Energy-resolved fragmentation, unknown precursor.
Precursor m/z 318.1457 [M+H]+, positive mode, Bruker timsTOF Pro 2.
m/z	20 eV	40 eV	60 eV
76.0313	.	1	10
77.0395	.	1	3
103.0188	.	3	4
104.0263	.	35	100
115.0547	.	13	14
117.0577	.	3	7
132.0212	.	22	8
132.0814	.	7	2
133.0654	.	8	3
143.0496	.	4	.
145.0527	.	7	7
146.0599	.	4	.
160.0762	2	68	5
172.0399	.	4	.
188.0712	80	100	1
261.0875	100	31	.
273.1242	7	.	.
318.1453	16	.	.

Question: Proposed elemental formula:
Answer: C16H19N3O4
Question: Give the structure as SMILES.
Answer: C1COC(C(N)=O)CN1C(=O)c1ccc(C(=O)NC2CC2)cc1
